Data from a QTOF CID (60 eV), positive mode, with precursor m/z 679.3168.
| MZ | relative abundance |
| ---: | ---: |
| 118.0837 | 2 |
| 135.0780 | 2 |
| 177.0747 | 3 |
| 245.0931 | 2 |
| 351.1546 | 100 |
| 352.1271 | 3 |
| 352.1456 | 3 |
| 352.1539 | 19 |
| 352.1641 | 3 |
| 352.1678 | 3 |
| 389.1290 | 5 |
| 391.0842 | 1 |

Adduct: [2M+Na]+
Formula: C16H20N6O2
Groups: amide, methoxy, pyrrolidine
Smiles: COC1CC(c2nc(C3CC3)n[nH]2)N(C(=O)c2cnc(C)cn2)C1
